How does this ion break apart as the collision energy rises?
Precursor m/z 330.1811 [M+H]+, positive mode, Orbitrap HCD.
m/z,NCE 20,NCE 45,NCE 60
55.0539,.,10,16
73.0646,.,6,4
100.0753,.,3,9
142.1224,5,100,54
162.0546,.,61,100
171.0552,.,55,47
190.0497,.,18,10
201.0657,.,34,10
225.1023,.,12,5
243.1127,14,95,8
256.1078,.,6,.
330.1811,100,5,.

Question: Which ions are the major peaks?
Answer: 243.1127 C14H15N2O2+; 225.1023 C14H13N2O+; 201.0657 C11H9N2O2+; 171.0552 C10H7N2O+; 142.1224 C8H16NO+; 55.0539 C4H7+
Question: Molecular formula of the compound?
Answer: C18H23N3O3
Question: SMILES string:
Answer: O=C(NCCCCN1CCOCC1)c1cc(=O)c2ccccc2[nH]1
